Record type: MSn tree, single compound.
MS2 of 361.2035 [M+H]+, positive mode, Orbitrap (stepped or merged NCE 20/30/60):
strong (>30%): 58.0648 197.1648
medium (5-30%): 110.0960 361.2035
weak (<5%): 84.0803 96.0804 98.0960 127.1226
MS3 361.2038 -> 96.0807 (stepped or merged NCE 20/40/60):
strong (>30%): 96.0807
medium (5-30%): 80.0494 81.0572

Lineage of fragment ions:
C19H26FN4O2+ -(C13H16FN3O2)-> C6H10N+
{"formula": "C19H25FN4O2", "smiles": "c1cc(F)ccc1-c1noc(CN2CCCC(CNC(=O)C(C)C)C2)n1"}
